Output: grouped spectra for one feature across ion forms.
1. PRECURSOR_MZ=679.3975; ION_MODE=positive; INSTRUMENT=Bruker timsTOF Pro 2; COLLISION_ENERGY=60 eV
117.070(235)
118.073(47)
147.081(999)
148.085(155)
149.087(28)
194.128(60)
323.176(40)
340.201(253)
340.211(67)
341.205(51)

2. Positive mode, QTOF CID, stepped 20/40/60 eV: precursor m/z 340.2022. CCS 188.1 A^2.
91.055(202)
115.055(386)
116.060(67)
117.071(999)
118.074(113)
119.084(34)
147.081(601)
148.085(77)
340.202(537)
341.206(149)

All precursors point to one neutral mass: 339.1951 from 679.3975 as [2M+H]+, 339.1949 from 340.2022 as [M+H]+.
{"formula": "C20H25N3O2", "fragments": "from the [2M+H]+ precursor, 147.081 C10H11O+", "smiles": "Cc1nn(Cc2cccc3c2CCOC3)c(C)c1C1CCCC(=O)N1"}
